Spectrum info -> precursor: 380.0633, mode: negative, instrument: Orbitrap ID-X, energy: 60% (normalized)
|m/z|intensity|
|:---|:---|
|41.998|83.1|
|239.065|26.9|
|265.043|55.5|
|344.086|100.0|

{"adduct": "[M+Cl]-", "formula": "C20H15N3OS", "fragments": "344.086 C20H14N3OS-, 265.043 C15H9N2OS-, 239.065 C14H11N2S-, 41.998 CNO-", "neutral_losses": "ClH (hydrogen chloride) to 344.086", "diagnostic_ions": "41.998 = cyanate", "smiles": "Cc1ccc2nc(-c3ccc(NC(=O)c4cccnc4)cc3)sc2c1"}
